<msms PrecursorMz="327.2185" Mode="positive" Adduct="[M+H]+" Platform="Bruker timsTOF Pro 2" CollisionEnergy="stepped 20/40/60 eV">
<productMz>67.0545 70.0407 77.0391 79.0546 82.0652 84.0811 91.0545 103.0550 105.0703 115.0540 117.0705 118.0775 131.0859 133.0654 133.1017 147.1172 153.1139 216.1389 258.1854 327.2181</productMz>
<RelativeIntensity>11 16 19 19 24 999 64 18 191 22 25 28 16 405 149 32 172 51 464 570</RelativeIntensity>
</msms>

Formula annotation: C19H26N4O. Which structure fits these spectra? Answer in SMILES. CC(C)c1ccc(CCC(=O)N2CCC(n3ccnn3)CC2)cc1.
